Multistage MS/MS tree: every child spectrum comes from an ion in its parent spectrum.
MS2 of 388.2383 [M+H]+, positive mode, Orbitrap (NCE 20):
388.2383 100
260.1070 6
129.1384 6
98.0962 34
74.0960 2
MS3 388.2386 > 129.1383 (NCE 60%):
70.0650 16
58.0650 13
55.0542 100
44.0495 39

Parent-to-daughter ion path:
C25H30N3O+ -(C18H13NO)-> C7H17N2+
Which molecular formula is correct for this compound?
C25H29N3O
Assigned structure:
Cc1nc2ccccc2c(-c2ccccc2)c1CC(=O)N(C)C1CCN(C)CC1
Compound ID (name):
N-methyl-2-(2-methyl-4-phenylquinolin-3-yl)-N-(1-methylpiperidin-4-yl)acetamide
